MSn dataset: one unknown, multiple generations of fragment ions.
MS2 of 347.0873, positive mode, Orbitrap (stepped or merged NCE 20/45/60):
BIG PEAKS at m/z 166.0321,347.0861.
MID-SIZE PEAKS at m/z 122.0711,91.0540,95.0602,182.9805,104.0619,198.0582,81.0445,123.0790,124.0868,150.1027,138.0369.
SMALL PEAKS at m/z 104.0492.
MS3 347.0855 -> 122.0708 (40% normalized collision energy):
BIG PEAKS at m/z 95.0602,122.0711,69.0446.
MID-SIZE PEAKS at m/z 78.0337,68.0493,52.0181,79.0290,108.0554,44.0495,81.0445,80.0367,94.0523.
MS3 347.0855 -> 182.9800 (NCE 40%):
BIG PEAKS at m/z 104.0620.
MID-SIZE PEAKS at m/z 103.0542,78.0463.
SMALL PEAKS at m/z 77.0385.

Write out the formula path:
C17H19N2O2S2+ -(C10H14NO)-> C7H5NOS2+
{"adduct": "[M+H]+", "formula": "C17H18N2O2S2", "smiles": "COC(=O)c1c(NC(=S)NCc2ccccc2)sc2c1CCC2"}
